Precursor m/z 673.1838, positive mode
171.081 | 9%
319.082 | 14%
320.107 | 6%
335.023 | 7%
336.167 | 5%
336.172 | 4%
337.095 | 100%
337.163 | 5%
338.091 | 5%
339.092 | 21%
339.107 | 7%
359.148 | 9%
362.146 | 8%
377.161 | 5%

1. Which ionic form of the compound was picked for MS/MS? [2M+H]+
2. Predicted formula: C16H17ClN2O4
3. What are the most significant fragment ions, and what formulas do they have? 337.095 C16H18ClN2O4+
4. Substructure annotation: amide, alcohol, methoxy, benzene ring, pyrrolidine, aryl chloride
5. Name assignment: [(3S,4R)-4-(4-chlorophenyl)-1-(3-methoxy-1,2-oxazole-5-carbonyl)pyrrolidin-3-yl]methanol
6. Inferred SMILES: COc1cc(C(=O)N2CC(CO)C(c3ccc(Cl)cc3)C2)on1
7. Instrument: Bruker timsTOF Pro 2
8. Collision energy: 40 eV
9. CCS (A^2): 263.5
